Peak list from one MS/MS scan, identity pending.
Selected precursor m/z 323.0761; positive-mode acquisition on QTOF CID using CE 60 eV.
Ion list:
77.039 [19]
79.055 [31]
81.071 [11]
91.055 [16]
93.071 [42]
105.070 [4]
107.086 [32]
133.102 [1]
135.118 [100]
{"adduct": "[M+H]+", "formula": "C15H19BrN2O", "smiles": "O=C(NC12CC3CC(CC(C3)C1)C2)c1cc(Br)c[nH]1", "name": "N-(adamantan-1-yl)-4-bromo-1H-pyrrole-2-carboxamide"}
